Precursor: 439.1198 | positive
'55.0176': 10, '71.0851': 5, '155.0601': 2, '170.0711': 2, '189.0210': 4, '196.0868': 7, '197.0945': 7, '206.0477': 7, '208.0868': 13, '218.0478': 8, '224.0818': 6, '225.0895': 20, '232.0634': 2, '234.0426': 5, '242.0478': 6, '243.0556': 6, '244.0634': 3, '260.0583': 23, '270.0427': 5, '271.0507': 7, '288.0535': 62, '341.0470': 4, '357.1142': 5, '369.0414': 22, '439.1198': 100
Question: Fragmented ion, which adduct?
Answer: [M+H]+
Question: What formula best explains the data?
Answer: C19H23ClN4O4S
Question: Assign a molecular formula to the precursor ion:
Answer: C19H24ClN4O4S+
Question: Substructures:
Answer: lactam; sulfonamide; benzene ring; pyrazole; aryl chloride
Question: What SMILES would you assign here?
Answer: Cc1nn2c(c1-c1ccc(Cl)c(S(=O)(=O)NCCC(C)C)c1)NC(=O)CCC2=O
Question: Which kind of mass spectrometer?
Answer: Orbitrap ID-X, MSn scans merged into one pseudo-MS2
Question: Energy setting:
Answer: merged NCE 20/40/45/60
